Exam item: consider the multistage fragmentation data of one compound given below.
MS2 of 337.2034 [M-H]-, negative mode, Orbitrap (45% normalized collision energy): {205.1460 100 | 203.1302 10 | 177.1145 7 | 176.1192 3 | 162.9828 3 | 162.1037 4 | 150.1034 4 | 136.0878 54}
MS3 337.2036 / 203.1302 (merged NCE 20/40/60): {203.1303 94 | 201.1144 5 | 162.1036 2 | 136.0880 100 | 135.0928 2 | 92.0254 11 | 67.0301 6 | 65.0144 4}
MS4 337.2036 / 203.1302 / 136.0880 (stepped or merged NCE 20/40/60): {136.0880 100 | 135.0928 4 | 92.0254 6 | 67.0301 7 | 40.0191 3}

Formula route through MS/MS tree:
C20H25N4O-, minus C9H10O gives C11H15N4-, minus C4H5N gives C7H10N3-
1. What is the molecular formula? C20H26N4O
2. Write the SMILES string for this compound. CC(C)c1nccc(NC2CCN(C(=O)CCc3ccccc3)C2)n1
